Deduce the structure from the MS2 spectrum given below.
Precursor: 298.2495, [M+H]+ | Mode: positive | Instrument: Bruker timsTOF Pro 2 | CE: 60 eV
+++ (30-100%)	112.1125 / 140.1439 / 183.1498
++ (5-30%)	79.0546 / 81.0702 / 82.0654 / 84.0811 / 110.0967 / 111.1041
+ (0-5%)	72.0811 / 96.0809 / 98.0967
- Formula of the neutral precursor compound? C16H31N3O2
- Which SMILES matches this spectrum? O=C(NCCC1CCN(CC)CC1)NC1(CO)CCCC1
- State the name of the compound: 1-[2-(1-ethylpiperidin-4-yl)ethyl]-3-[1-(hydroxymethyl)cyclopentyl]urea
